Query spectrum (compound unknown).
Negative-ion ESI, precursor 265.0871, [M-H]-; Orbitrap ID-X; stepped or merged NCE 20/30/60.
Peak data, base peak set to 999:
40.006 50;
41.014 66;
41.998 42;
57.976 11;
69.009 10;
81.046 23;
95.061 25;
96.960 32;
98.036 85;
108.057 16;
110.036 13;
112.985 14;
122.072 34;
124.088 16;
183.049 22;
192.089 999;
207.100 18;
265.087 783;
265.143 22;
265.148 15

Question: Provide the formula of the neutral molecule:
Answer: C10H14N6OS
Question: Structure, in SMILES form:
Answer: Cc1nnc(NC(=O)N(C)Cc2cnn(C)c2)s1
